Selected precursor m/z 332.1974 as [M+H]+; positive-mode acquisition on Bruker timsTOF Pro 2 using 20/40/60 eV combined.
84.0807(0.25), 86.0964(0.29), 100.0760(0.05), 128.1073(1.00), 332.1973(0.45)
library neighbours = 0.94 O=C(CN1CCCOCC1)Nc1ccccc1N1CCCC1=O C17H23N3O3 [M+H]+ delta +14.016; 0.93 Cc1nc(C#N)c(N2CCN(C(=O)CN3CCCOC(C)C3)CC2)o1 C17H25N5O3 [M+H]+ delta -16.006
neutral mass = 331.1896
formula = C18H25N3O3
fragments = 128.1073 C7H14NO+; 100.0760 C5H10NO+; 86.0964 C5H12N+; 84.0807 C5H10N+
smiles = C1C(C)OCCCN1CC(=O)Nc1ccccc1N1CCCC1=O
